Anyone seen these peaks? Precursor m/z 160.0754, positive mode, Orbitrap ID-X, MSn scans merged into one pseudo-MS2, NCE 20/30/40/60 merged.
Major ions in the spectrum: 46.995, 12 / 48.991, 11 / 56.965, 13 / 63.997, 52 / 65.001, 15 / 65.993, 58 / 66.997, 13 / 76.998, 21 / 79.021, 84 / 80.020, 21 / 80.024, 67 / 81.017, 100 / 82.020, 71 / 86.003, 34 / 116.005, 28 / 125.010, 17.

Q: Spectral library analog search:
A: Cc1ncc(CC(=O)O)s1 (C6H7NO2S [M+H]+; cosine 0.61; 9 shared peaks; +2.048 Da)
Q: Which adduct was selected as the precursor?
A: [M+H-H2O]+
Q: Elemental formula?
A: C10H11NO2
Q: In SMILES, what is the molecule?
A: c1cc2c(c(C(=O)O)c1)CCCN2
